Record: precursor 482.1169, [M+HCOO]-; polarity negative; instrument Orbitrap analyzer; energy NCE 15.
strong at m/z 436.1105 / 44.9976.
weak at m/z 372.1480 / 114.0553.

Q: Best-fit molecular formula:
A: C20H24ClN3O4S
Q: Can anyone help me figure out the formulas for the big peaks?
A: 436.1105 C20H23ClN3O4S-
Q: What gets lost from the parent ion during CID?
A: CH2O2 (formic acid from the adduct) to 436.1105
Q: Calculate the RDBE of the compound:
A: 10
Q: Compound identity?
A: N-{1-[5-(3-CHLOROPHENYL)-4-METHYL-1,1-DIOXIDO-3-ISOTHIAZOLYL]-4-PIPERIDINYL}TETRAHYDRO-2-FURANCARBOXAMIDE
Q: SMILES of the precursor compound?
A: CC1=C(c2cccc(Cl)c2)S(=O)(=O)N=C1N1CCC(NC(=O)C2CCCO2)CC1
